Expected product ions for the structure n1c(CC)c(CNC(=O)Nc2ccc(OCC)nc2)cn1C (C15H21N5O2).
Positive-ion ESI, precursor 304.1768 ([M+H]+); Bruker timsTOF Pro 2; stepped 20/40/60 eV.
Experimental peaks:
m/e | norm. int.
--- | ---
91.0295 | 0.081
93.0453 | 0.043
95.0607 | 0.021
111.0559 | 0.081
111.0922 | 0.100
119.0247 | 0.425
123.0922 | 0.345
137.0350 | 1.000
140.1188 | 0.076
165.0664 | 0.565
166.0979 | 0.069
276.1454 | 0.078
304.1773 | 0.649
CCS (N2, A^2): 179.9
